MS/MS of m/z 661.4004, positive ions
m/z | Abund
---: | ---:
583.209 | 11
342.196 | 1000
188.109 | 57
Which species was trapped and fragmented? [2M+Na]+
Exact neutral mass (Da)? 319.2060
From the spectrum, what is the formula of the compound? C18H26FN3O
Which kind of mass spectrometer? Bruker timsTOF Pro 2
CE: 60 eV
Collision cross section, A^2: 252.6
